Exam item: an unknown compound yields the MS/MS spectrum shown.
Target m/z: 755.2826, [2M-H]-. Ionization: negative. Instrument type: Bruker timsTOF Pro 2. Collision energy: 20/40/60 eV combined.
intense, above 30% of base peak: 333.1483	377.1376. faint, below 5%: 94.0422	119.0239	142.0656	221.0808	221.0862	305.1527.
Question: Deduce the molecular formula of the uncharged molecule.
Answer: C19H18N6O3
Question: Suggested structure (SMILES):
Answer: O=C(O)c1cc(C(=O)N2CCN(c3ncccn3)CC2)n(-c2ccccc2)n1
